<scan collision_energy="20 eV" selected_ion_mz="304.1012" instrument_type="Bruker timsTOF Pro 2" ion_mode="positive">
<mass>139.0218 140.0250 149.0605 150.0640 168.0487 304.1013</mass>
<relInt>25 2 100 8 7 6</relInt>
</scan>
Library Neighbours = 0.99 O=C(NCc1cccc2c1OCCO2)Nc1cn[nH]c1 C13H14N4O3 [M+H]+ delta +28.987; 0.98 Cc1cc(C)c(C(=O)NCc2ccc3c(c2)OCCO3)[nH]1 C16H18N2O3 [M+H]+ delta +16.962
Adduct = [M+H]+
Neutral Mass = 303.0929
Candidate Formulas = C16H15ClFN3 (+0.2 ppm), C9H23ClN3O2PS (+0.7 ppm), C14H11F2N5O (+2.5 ppm), C16H17NO3S (+3.3 ppm); 44 CHNOPSFCl formulas within 10 ppm
Formula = C16H17NO3S
Fragments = 168.0487 C8H10NOS+; 149.0605 C9H9O2+; 139.0218 C7H7OS+
Smiles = N(Cc1cccc2c1OCCO2)C(=O)CCc1ccsc1
